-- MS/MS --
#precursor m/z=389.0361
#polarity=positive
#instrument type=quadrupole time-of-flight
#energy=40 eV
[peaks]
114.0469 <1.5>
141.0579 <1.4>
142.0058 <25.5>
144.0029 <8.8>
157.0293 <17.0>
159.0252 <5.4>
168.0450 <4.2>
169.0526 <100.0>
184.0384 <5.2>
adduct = [M+H]+
formula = C18H13ClN2O4S
groups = lactam, methoxy, aniline nitrogen, sulfonamide, benzene ring, aryl chloride
smiles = COc1ccc(NS(=O)(=O)c2ccc3c4c(cccc24)C(=O)N3)cc1Cl
